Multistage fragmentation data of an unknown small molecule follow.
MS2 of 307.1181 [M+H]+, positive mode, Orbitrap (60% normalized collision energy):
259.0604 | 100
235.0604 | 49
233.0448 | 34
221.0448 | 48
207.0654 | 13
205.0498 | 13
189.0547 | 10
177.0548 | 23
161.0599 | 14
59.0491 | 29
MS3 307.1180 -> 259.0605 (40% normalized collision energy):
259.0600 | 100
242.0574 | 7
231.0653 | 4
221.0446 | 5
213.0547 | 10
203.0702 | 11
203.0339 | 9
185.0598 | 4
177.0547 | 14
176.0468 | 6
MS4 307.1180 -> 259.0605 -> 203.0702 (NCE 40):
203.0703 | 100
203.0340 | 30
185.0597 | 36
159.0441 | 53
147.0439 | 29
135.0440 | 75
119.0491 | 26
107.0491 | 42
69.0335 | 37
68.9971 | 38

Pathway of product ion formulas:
C16H19O6+ -(C2H8O)-> C14H11O5+ -(C2O2)-> C12H11O3+
Neutral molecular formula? C16H18O6
Classification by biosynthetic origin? Polyketides; Chromanes; Chromones
What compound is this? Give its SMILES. C(C)(C)(O)C1Cc2c(cc3oc(CO)cc(=O)c3c2OC)O1
Library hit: Cimifugin
